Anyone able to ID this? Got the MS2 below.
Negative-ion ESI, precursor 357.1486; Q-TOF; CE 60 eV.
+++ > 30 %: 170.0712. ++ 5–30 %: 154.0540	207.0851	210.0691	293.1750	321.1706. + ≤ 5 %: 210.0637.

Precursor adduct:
[M+Cl]-
Neutral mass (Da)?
322.1794
What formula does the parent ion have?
C19H22ClN4O-
Main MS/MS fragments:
321.1706 C19H21N4O-, 293.1750 C18H21N4-, 170.0712 C10H8N3-, 154.0540 C10H6N2-
Composition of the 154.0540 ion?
C10H6N2-
Which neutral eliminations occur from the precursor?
ClH (hydrogen chloride) to 321.1706
What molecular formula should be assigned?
C19H22N4O
What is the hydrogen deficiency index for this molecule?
11
Detected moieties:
amide; secondary amine; benzene ring; piperidine; pyrrolidine; pyrimidine
Molecular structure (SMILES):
c1ccc(-c2ncc(NC(=O)CC3CC4CCC(C3)N4)cn2)cc1
